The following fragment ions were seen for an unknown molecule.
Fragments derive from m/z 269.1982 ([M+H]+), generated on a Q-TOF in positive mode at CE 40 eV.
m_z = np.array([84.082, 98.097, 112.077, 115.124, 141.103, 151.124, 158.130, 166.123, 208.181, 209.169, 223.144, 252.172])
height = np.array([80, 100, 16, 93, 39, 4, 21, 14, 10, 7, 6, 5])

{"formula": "C13H24N4O2", "smiles": "NC(=O)NCC1CCCCN1C(=O)C1CCCNC1"}
